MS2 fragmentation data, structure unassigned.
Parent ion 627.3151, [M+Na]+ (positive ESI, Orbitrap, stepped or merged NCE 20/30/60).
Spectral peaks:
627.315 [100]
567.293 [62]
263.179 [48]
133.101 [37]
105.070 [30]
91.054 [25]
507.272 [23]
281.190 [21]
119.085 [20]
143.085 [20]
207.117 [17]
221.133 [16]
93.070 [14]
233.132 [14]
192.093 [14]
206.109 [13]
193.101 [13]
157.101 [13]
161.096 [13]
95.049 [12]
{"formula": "C33H48O10", "np_class": "Terpenoids; Diterpenoids", "smiles": "CC1(C)C2=C(C)CC(OC(=O)C(C)CC)C1C(OC(C)=O)C1C(=C)C(OC(C)=O)CCC1(C)C(OC(C)=O)C2OC(C)=O"}
